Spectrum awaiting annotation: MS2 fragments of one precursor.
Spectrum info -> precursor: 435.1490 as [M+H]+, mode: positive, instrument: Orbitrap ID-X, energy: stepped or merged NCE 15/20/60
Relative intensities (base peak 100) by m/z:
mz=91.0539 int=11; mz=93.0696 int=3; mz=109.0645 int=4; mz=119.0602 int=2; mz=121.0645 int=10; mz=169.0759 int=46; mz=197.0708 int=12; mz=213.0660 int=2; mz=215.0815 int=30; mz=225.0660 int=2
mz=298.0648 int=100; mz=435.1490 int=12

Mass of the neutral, [M+H]+ basis: 435.1490 - 1.0073 = 434.1417 Da
117 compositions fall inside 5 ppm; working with C23H22N4O3S (+1.1 ppm; RDBE 15).
Annotated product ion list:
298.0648 C15H12N3O2S+, loss of C8H11NO
121.0645 C8H9O+, loss of C15H14N4O2S
109.0645 C7H9O+, loss of C16H14N4O2S
93.0696 C7H9+, loss of C16H14N4O3S
91.0539 C7H7+, loss of C16H16N4O3S; benzyl/tropylium
Cleavage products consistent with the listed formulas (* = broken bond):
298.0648 *C(=O)CSc1nc2c(-c3ccccc3)c[nH]c2c(=O)n1C
121.0645 *Cc1ccccc1OC
109.0645 *c1ccccc1OC
93.0696 *Cc1ccccc1*
Note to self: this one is COc1ccccc1CNC(=O)CSc1nc2c(-c3ccccc3)c[nH]c2c(=O)n1C, C23H22N4O3S.
